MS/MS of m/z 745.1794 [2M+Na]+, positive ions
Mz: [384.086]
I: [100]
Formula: C16H18F3NO3S
Rdbe: 7
Instrument: Bruker timsTOF Pro 2
Collision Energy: 20 eV
Ccs: 254.2
